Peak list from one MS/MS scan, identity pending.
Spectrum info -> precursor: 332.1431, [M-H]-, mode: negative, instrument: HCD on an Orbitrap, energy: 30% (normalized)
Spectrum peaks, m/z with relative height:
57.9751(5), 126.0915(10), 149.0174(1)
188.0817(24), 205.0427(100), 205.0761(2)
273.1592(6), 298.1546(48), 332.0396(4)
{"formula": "C17H23N3O2S", "smiles": "CCC(=O)Nc1cccc(NC(=S)NC(=O)C2CCCCC2)c1"}
